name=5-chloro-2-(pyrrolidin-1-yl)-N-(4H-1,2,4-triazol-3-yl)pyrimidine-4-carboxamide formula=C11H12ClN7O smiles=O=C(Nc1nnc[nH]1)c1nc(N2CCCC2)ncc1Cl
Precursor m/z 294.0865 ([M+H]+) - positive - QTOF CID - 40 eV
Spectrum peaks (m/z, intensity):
strong (>30%): 140.001 142.017 182.048 184.064
medium (5-30%): 111.031 112.991 128.001 153.022
weak (<5%): 85.980 115.006 130.017 139.006 147.080 154.019
Ion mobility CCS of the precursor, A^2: 164.4
